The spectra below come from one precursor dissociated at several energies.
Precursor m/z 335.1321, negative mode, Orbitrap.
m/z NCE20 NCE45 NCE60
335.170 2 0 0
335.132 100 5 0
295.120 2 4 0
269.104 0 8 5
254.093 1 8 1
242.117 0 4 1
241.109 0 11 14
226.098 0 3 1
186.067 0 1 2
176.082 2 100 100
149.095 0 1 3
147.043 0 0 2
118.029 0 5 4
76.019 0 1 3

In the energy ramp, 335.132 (C16H17F2N4O2-) starts as the base peak and 176.082 (C9H10N3O-) ends as it.
Adduct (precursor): [M-H]-. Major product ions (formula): 241.109 C13H13N4O-, 176.082 C9H10N3O-. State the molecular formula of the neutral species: C16H18F2N4O2. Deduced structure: O=C(Nc1cc(C2CCCC2)[nH]n1)c1ccc(OCC(F)F)nc1.
